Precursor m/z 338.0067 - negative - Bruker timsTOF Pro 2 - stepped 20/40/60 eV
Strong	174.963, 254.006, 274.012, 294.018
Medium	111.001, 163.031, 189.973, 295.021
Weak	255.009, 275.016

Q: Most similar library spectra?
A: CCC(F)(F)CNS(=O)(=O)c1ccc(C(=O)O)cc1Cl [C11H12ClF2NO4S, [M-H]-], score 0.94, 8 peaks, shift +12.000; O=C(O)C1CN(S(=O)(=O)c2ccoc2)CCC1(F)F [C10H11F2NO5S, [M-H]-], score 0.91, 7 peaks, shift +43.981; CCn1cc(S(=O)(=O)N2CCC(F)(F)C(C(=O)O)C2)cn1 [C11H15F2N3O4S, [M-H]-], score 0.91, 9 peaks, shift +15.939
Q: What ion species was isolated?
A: [M-H]-
Q: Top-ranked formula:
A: C12H12ClF2NO4S
Q: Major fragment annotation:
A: 294.018 C11H11ClF2NO2S-; 274.012 C11H10ClFNO2S-; 189.973 C6H5ClNO2S-; 174.963 C6H4ClO2S-; 111.001 C6H4Cl-
Q: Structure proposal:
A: O=C(O)C1CN(S(=O)(=O)c2cccc(Cl)c2)CCC1(F)F
